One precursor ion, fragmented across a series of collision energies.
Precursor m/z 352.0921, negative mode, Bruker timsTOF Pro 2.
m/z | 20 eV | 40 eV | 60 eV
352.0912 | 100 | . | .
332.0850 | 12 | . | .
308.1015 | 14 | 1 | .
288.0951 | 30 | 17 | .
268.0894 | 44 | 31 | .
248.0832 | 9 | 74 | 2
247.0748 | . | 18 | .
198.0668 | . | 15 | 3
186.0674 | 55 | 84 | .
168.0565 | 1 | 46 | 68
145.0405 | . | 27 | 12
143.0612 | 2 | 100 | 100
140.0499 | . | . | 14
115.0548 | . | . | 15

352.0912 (C16H13F3N3O3-) is most intense at low collision energy but is overtaken by 143.0612 (C9H7N2-) at high collision energy.
PRECURSOR_TYPE: [M-H]-. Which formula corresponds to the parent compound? C16H14F3N3O3. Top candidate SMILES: O=C(O)C1CN(C(=O)c2cc(-c3ccccc3)[nH]n2)CC1C(F)(F)F. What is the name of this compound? (3S,4S)-1-(5-phenyl-1H-pyrazole-3-carbonyl)-4-(trifluoromethyl)pyrrolidine-3-carboxylic acid.
